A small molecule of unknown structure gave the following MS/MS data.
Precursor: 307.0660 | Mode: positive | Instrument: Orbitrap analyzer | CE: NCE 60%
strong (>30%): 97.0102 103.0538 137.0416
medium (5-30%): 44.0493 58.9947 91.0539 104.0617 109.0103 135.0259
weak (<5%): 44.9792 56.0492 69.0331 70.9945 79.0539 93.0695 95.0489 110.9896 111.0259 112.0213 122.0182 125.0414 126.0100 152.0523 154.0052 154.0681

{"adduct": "[M+H]+", "formula": "C15H15ClN2OS", "smiles": "O=C(Nc1cccc(Cl)c1)N1CCC(c2ccsc2)C1"}
